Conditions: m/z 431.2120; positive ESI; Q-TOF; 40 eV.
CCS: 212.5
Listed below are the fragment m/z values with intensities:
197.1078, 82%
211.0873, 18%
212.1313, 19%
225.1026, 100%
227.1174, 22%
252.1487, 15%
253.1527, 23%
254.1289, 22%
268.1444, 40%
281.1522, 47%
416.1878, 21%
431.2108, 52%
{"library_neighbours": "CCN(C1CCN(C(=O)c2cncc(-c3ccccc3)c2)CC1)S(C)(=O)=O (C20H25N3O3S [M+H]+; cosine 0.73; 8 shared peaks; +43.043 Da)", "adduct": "[M+H]+", "candidate_formulas": "C22H30N4O3S (+2.0 ppm), C21H32ClFN2O4 (+2.9 ppm), C23H23FN8 (+4.1 ppm), C22H35FO3S2 (+8.3 ppm), C18H31F4N2O3P (+9.0 ppm); 129 CHNOPSFCl formulas within 10 ppm", "formula": "C22H30N4O3S", "neutral_losses": "CH3 (a methyl radical) to 416.1878", "smiles": "CCS(=O)(=O)N(C)C1CCN(C(=O)c2cncc(-c3ccc(N(C)C)cc3)c2)CC1"}
